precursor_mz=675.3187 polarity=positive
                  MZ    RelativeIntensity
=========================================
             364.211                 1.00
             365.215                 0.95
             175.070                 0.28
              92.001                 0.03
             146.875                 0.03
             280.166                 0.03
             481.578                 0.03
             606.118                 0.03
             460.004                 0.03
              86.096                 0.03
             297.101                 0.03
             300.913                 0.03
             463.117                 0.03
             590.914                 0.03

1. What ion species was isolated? [2M+Na]+
2. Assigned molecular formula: C16H26N2O3S
3. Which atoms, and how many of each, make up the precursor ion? C32H52N4NaO6S2+
4. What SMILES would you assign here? Cc1ccc(CC(=O)NCCCN(C(C)C)S(C)(=O)=O)cc1
5. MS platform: Bruker timsTOF Pro 2
6. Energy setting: 20/40/60 eV combined
